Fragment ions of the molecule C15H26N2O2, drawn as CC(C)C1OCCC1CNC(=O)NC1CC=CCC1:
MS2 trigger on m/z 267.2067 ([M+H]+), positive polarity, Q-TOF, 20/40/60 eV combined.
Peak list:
+++ [> 30 %]	109.102,144.139,267.207
++ [5–30 %]	67.055,79.055,81.070,83.086,127.113
CCS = 166.3
